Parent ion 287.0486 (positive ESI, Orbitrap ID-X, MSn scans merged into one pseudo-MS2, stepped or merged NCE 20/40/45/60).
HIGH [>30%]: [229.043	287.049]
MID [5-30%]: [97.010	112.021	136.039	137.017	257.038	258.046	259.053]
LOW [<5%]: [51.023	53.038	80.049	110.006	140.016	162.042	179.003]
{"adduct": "[M+H]+", "neutral_mass": "286.0412", "precursor_ion": "C14H11N2O3S+", "fragments": "257.038 C13H9N2O2S+; 229.043 C12H9N2OS+; 137.017 C6H5N2S+", "neutral_losses": "CH2O (formaldehyde) to 257.038", "formula": "C14H10N2O3S", "rdbe": "11", "groups": "aniline nitrogen; benzene ring; furan; thiazole", "smiles": "c1cc(-c2csc(Nc3ccc4c(c3)OCO4)n2)co1"}
